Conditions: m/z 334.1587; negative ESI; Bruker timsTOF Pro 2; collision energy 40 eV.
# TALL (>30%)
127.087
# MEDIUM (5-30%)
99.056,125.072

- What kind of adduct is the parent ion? [M-H]-
- Note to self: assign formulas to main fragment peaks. 127.087 C6H11N2O-; 125.072 C6H9N2O-; 99.056 C4H7N2O-
- From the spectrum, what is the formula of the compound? C17H25N3O2S
- What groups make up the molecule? amide; urea; pyrrolidine; thiophene
- Enter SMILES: CNC(=O)C1CCCN1C(=O)NCc1cc2c(s1)CCCCC2
- Identity: N1-({4H,5H,6H,7H,8H-cyclohepta[b]thiophen-2-yl}methyl)-N2-methylpyrrolidine-1,2-dicarboxamide
